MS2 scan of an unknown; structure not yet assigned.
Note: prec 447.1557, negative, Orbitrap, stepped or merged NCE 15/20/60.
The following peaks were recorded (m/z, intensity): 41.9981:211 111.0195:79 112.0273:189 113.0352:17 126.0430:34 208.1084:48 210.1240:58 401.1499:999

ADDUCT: [M+HCOO]-
NEUTRAL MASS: 402.1571
PRECURSOR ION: C20H24ClN6O4-
FRAGMENTS: 401.1499 C19H22ClN6O2-; 210.1240 C10H16N3O2-; 208.1084 C10H14N3O2-; 111.0195 C4H3N2O2-; 41.9981 CNO-
DIAGNOSTIC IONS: 41.9981 = cyanate
FORMULA: C19H23ClN6O2
SMILES: Cn1c(CN2CCC(C3(C)NC(=O)NC3=O)CC2)nnc1-c1ccc(Cl)cc1
